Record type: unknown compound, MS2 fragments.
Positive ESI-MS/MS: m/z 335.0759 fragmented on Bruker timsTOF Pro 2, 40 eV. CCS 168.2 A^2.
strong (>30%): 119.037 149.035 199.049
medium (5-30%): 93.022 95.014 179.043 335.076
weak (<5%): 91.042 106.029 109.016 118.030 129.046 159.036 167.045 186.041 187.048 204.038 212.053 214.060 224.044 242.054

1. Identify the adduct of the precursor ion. [M+H]+
2. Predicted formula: C15H9F3N4O2
3. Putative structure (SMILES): FC(F)(F)c1nc2ccccc2n1Cc1noc(-c2ccoc2)n1
